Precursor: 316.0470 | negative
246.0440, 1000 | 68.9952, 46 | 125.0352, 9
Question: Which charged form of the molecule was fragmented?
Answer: [M-H]-
Question: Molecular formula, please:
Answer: C13H11ClF3N3O
Question: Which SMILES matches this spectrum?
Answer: C(Nc1ncc(Cl)cn1)C(O)(c1ccccc1)C(F)(F)F
Question: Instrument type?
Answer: Orbitrap ID-X
Question: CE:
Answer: NCE 20
